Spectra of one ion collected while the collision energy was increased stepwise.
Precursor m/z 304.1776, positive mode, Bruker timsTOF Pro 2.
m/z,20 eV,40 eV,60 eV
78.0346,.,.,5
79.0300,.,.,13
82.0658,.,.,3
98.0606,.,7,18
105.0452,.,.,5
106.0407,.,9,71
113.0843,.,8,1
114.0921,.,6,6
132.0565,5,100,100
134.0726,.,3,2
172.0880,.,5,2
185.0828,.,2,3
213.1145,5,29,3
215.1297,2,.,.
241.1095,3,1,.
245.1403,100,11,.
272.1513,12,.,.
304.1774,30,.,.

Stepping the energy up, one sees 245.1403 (C13H17N4O+) lose its lead to 132.0565 (C7H6N3+).
- What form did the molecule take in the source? [M+H]+
- Key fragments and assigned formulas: 272.1513 C14H18N5O+; 245.1403 C13H17N4O+; 213.1145 C12H13N4+; 132.0565 C7H6N3+; 98.0606 C5H8NO+
- Elemental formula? C15H21N5O2
- Report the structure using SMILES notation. CNC(=O)C1(COC)CCCN1Cc1cn2cccnc2n1
- Exam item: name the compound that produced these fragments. 1-({imidazo[1,2-a]pyrimidin-2-yl}methyl)-2-(methoxymethyl)-N-methylpyrrolidine-2-carboxamide
